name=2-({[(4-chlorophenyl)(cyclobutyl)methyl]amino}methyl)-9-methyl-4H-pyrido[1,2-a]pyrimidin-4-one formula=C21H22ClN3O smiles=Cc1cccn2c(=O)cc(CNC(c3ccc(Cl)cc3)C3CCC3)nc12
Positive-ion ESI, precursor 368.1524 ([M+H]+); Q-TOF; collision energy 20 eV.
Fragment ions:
mz <- c(125.0156, 179.0630, 190.0979, 368.1532)
intensity <- c(35, 65, 100, 12)
